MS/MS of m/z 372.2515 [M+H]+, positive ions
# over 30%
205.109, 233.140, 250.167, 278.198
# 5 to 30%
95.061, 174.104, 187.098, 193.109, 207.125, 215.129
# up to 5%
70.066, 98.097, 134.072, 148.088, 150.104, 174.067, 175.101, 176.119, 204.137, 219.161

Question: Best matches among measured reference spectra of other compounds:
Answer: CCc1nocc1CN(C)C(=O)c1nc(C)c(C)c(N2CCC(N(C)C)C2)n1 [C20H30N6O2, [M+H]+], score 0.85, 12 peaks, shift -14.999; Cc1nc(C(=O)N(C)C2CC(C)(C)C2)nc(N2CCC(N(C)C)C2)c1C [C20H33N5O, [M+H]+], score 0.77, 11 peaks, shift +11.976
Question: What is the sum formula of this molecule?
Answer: C19H29N7O
Question: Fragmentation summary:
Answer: 278.198 C14H24N5O+, 250.167 C12H20N5O+, 233.140 C12H17N4O+, 207.125 C10H15N4O+, 205.109 C10H13N4O+
Question: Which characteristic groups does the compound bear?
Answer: amide, tertiary amine, pyrrolidine, pyrazole, pyrimidine
Question: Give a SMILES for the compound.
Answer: Cc1n[nH]cc1CN(C)C(=O)c1nc(C)c(C)c(N2CCC(N(C)C)C2)n1
Question: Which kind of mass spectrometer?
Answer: Bruker timsTOF Pro 2
Question: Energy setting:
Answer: 40 eV
Question: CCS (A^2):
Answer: 190.8
